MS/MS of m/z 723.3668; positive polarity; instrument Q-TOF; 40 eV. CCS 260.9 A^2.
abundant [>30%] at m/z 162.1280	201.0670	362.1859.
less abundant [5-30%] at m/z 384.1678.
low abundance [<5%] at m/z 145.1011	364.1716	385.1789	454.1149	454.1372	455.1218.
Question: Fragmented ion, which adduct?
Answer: [2M+H]+
Question: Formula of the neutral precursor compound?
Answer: C22H23N3O2
Question: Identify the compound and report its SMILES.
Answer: Cc1ccc(C2CCCN2C(=O)CCc2nc3ccccc3c(=O)[nH]2)cc1
